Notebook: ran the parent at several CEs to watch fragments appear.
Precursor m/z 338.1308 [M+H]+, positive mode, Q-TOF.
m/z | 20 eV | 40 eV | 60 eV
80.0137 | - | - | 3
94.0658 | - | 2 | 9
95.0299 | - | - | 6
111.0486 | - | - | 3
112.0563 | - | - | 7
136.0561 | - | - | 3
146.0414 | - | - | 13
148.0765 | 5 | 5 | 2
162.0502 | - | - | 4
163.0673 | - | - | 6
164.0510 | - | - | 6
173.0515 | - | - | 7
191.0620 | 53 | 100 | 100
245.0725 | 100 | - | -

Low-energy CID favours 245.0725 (C13H10FN2O2+), whereas high-energy CID favours 191.0620 (C10H8FN2O+).
FORMULA	C19H16FN3O2
NAME	3-[3-(4-fluorophenyl)-6-oxo-1,6-dihydropyridazin-1-yl]-N-phenylpropanamide
SMILES	O=C(CCn1nc(-c2ccc(F)cc2)ccc1=O)Nc1ccccc1
